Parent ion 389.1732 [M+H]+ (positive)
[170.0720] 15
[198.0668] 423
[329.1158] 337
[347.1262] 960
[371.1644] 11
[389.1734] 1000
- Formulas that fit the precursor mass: C10H22F6N6O3 (+0.4 ppm), C21H20N6O2 (+3.0 ppm), C17H34ClFO2S2 (-3.5 ppm), C23H29FS2 (-9.1 ppm); 111 CHNOPSFCl formulas within 10 ppm
- Which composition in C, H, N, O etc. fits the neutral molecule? C21H20N6O2
- Translate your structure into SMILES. CC(C)n1nc(-c2ccco2)cc1NC(=O)c1cccc(Nc2ncccn2)c1
- MS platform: Bruker timsTOF Pro 2
- Which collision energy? 20 eV
- Collision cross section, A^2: 200.5
